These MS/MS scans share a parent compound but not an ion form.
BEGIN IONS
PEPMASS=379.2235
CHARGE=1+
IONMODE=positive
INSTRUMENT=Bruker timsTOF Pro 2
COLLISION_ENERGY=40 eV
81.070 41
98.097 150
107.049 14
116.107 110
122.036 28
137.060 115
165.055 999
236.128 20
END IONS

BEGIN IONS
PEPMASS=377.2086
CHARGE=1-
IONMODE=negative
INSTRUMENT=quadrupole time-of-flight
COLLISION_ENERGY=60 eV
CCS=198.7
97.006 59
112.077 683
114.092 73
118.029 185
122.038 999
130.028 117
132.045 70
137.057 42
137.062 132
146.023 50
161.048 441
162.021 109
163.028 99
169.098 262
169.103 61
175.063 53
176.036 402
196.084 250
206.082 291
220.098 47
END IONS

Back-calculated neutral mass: 378.2162 from 379.2235 as [M+H]+, 378.2159 from 377.2086 as [M-H]-.
Question: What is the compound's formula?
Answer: C20H30N2O5
Question: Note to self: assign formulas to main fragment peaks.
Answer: from the [M+H]+ precursor, 165.055 C9H9O3+; 137.060 C8H9O2+; 116.107 C6H14NO+; 98.097 C6H12N+; 81.070 C6H9+
Question: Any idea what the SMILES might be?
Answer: COc1cc(OC)cc(C(=O)NC(C(=O)NC2CCCCC2O)C(C)C)c1
